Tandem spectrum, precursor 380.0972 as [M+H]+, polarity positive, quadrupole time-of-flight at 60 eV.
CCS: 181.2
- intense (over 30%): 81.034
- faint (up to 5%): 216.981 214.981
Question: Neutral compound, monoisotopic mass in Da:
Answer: 379.0895
Question: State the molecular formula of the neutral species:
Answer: C17H22BrN3O2
Question: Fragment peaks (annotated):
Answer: 81.034 C5H5O+
Question: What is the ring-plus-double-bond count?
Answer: 8
Question: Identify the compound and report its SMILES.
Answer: CC(C)c1n[nH]c(C(=O)N(Cc2ccco2)C2CCCC2)c1Br
